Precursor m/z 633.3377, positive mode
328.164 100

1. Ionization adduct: [2M+Na]+
2. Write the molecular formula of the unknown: C16H23N3O3
3. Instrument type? Bruker timsTOF Pro 2
4. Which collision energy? stepped 20/40/60 eV
5. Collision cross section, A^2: 248.2
